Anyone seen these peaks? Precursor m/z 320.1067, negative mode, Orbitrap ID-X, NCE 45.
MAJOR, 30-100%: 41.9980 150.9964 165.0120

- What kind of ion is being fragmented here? [M-H]-
- What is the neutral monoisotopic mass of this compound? 321.1147
- Possible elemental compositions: C12H23ClF3NOS (-0.4 ppm), C15H19N3O3S (-2.3 ppm), C16H20NO4P (+3.1 ppm), C11H22ClF2NO5 (-4.6 ppm); 26 CHNOPSFCl formulas within 5 ppm
- Elemental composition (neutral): C15H19N3O3S
- What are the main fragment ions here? 165.0120 C7H5N2OS-; 41.9980 CNO-
- Annotation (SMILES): O=C(Cn1cnc2sccc2c1=O)NCC1(O)CCCCC1
